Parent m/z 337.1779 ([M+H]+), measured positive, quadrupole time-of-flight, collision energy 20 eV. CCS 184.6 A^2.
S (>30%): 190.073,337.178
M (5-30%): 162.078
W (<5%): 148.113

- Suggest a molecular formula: C18H20N6O
- Fragment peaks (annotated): 190.073 C8H8N5O+; 162.078 C7H8N5+
- Output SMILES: CN(CC(=O)N(C)C1Cc2ccccc2C1)c1ncnc2nc[nH]c12
